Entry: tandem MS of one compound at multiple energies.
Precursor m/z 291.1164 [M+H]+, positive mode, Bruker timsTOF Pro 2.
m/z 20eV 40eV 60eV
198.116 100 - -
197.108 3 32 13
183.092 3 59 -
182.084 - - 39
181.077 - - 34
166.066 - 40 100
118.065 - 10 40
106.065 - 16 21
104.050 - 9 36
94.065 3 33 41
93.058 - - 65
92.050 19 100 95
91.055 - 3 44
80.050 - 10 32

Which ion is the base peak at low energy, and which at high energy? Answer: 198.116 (C13H14N2+) and 166.066 (C12H8N+), respectively.
Fragments: 198.116 C13H14N2+; 197.108 C13H13N2+; 183.092 C12H11N2+; 182.084 C12H10N2+; 181.077 C12H9N2+; 166.066 C12H8N+; 118.065 C8H8N+; 106.065 C7H8N+
Formula: C15H18N2O2S
Smiles: CCS(=O)(=O)c1ccccc1N(C)Cc1cccnc1
